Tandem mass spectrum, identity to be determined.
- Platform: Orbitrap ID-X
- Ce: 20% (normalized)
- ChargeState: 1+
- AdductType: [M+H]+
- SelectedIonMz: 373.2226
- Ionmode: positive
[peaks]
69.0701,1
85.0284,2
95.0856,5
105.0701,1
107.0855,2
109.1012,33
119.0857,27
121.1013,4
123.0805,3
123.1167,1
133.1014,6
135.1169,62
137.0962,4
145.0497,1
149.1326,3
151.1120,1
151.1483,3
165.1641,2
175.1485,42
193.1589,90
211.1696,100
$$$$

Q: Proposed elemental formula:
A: C19H32O7
Q: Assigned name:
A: 3,5,5-Trimethyl-4-[3-(beta-D-glucopyranosyloxy)butyl]-2-cyclohexene-1-one
Q: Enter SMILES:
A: CC1=CC(=O)CC(C)(C)C1CCC(C)OC1OC(CO)C(O)C(O)C1O
